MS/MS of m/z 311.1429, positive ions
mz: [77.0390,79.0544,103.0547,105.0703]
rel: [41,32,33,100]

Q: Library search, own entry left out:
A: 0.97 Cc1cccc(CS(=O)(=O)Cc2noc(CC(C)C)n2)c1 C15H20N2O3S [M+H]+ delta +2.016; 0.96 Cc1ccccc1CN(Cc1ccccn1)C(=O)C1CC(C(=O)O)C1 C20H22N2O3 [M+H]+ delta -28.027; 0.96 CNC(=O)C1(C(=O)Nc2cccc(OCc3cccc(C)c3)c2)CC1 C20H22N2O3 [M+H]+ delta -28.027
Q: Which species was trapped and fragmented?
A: [M+H]+
Q: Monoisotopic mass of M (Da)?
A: 310.1351
Q: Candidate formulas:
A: C15H22N2O3S (+1.6 ppm), C13H24F2N2S2 (+2.3 ppm), C14H27ClO3S (-4.3 ppm), C7H18F4N6O3 (-6.5 ppm); 37 CHNOPSFCl formulas within 10 ppm
Q: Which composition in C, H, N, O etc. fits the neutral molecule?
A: C15H22N2O3S
Q: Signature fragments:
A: 77.0390 = phenyl
Q: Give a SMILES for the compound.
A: CC(c1ccccc1)N(C)CC(=O)NC1CCS(=O)(=O)C1
Q: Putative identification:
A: N-(1,1-dioxo-1lambda6-thiolan-3-yl)-2-[methyl(1-phenylethyl)amino]acetamide
Q: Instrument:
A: Bruker timsTOF Pro 2
Q: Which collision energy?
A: 60 eV
Q: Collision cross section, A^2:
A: 174.7
